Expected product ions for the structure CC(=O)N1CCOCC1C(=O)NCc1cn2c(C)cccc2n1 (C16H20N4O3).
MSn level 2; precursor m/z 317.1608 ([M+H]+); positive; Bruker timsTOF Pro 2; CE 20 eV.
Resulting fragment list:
large [>30%]:
128.071 [C6H10NO2+],156.066 [C7H10NO3+],162.103 [C9H12N3+],317.161 [C16H21N4O3+]
medium [5-30%]:
86.061 [C4H8NO+],145.076 [C9H9N2+],275.151 [C14H19N4O2+],299.151 [C16H19N4O2+]
Ion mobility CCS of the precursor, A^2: 171.1
